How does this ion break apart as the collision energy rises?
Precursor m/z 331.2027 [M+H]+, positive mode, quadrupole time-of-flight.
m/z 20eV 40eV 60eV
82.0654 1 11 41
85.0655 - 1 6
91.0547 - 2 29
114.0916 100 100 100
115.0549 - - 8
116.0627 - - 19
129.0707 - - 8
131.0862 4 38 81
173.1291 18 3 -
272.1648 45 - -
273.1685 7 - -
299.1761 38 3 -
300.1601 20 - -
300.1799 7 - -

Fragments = 300.1601 C18H22NO3+, 299.1761 C18H23N2O2+, 272.1648 C17H22NO2+, 173.1291 C8H17N2O2+, 131.0862 C10H11+, 116.0627 C9H8+, 114.0916 C6H12NO+, 91.0547 C7H7+
Formula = C19H26N2O3
Smiles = CNC(=O)C1(COC)CCCN1C(=O)Cc1ccc2c(c1)CCC2
